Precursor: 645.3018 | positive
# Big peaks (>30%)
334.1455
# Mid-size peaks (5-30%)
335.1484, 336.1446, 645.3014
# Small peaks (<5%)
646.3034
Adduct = [2M+Na]+
Formula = C16H25NO3S
Fragments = 334.1455 C16H25NNaO3S+
Instrument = Bruker timsTOF Pro 2
Collision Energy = 20 eV
Ccs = 257.9
